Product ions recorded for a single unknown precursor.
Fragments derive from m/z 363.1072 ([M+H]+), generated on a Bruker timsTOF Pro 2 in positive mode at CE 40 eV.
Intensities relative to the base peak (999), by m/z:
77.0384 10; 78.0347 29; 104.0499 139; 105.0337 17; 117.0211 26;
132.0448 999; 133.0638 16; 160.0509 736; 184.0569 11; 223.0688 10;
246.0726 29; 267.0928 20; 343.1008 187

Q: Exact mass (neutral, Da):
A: 362.0991
Q: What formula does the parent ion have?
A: C17H14F3N4O2+
Q: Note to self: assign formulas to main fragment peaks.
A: 343.1008 C17H13F2N4O2+; 160.0509 C8H6N3O+; 132.0448 C8H6NO+; 104.0499 C7H6N+
Q: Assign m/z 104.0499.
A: C7H6N+
Q: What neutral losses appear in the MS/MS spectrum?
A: FH (hydrogen fluoride) to 343.1008
Q: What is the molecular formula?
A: C17H13F3N4O2
Q: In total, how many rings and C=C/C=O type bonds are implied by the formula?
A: 12
Q: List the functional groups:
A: amide; benzene ring; trifluoromethyl
Q: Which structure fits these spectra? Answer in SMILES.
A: Cn1nnc2cc(C(=O)N3CCOc4ccc(C(F)(F)F)cc43)ccc21
